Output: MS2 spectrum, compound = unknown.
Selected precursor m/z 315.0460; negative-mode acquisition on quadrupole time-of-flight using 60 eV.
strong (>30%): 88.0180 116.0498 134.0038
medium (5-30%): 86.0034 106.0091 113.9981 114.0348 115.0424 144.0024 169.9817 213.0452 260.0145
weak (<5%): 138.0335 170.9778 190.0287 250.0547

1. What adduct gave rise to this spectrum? [M-H]-
2. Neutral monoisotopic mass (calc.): 316.0527
3. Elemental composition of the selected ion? C15H9ClFN4O-
4. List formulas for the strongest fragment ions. 190.0287 C13H4NO-, 169.9817 C7H2ClFNO-, 144.0024 C6H4ClFN-, 134.0038 C7HFNO-, 106.0091 C6HFN-, 88.0180 C6H2N-, 86.0034 C6N-
5. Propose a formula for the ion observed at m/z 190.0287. C13H4NO-
6. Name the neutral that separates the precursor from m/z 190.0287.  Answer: C2H5ClFN3
7. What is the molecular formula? C15H10ClFN4O
8. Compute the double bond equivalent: 12
9. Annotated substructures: amide, benzene ring, aryl fluoride, aryl chloride
10. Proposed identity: N-(3-chloro-5-fluorophenyl)-3-(1H-1,2,3-triazol-1-yl)benzamide
11. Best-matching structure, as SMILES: O=C(Nc1cc(F)cc(Cl)c1)c1cccc(-n2ccnn2)c1
